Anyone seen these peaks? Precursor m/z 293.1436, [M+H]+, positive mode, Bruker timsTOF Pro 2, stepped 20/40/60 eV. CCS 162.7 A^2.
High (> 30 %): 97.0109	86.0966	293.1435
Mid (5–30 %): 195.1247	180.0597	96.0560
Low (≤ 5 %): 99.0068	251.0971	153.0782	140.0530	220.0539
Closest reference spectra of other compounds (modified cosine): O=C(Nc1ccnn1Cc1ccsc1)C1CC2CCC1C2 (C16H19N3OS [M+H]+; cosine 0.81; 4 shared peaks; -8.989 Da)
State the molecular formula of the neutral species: C14H20N4OS
For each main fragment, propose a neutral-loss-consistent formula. 195.1247 C9H15N4O+, 97.0109 C5H5S+, 86.0966 C5H12N+
Propose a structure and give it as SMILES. CC(C)N(C)CC(=O)Nc1ccnn1Cc1ccsc1
